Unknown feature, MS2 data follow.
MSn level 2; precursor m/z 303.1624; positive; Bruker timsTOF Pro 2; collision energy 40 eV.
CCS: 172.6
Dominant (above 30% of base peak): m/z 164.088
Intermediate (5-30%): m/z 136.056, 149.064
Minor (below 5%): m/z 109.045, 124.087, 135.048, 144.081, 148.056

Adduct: [M+H]+
Neutral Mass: 302.1543
Fragments: 164.088 C10H11FN+, 149.064 C9H8FN+, 148.056 C9H7FN+, 136.056 C8H7FN+
Formula: C16H19FN4O
Rdbe: 9
Smiles: Cc1cc(NC(=O)CN2CCCc3cc(F)ccc32)n(C)n1
